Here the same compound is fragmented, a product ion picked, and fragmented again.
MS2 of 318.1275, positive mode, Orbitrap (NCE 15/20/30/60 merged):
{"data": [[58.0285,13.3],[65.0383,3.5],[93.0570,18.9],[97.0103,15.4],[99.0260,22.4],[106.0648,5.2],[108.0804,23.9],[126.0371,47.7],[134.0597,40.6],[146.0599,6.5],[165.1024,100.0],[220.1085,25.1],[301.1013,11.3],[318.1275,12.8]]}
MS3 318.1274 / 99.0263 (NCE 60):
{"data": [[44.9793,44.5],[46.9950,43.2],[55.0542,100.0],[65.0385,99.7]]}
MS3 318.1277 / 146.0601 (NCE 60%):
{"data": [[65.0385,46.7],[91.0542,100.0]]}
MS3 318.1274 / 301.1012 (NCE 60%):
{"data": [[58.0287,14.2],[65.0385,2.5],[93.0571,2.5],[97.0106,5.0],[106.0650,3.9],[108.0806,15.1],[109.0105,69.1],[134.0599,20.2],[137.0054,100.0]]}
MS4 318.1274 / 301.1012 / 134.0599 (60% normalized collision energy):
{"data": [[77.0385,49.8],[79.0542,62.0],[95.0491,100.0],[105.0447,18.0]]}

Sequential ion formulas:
C16H20N3O2S+, minus C11H13N3O2 gives C5H7S+
C16H20N3O2S+, minus C7H12N2OS gives C9H8NO+
C16H20N3O2S+, minus H3N gives C16H17N2O2S+, minus C8H9NOS gives C8H8NO+
1. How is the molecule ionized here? [M+H]+
2. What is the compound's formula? C16H19N3O2S
3. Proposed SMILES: CNC(=O)c1ccc(NC(=O)C(N)Cc2cccs2)c(C)c1
